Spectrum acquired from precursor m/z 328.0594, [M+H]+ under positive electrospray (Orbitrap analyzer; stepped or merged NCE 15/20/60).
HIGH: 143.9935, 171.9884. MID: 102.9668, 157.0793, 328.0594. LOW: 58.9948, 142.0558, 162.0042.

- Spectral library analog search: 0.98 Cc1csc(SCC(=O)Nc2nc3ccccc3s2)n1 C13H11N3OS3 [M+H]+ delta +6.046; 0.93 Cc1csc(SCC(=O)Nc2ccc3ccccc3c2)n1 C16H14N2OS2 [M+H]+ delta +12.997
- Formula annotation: C13H17N3OS3
- Product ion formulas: 171.9884 C6H6NOS2+, 157.0793 C7H13N2S+, 143.9935 C5H6NS2+, 58.9948 C2H3S+
- What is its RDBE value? 7
- Any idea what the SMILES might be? Cc1csc(SCC(=O)Nc2nc(C(C)(C)C)cs2)n1
